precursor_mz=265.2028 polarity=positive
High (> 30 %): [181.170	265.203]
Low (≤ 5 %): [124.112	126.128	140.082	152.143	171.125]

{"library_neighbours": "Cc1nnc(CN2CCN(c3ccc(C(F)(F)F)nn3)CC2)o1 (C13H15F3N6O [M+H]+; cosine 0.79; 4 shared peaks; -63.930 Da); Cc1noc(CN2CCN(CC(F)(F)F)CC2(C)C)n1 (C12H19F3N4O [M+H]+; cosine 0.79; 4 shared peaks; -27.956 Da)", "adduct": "[M+H]+", "candidate_formulas": "C14H24N4O (+1.9 ppm), C11H25FN4O2 (-2.4 ppm), C12H29N2O2P (-4.3 ppm), C13H28O5 (+7.0 ppm); 6 CHNOPSFCl formulas within 10 ppm", "formula": "C14H24N4O", "fragments": "181.170 C11H21N2+, 152.143 C10H18N+, 140.082 C6H10N3O+", "groups": "tertiary amine, piperazine", "smiles": "Cc1nnc(CN2CCN(C)CC23CCCCC3)o1", "name": "4-methyl-1-[(5-methyl-1,3,4-oxadiazol-2-yl)methyl]-1,4-diazaspiro[5.5]undecane", "instrument": "Bruker timsTOF Pro 2", "collision_energy": "20 eV", "ccs": "159.8"}
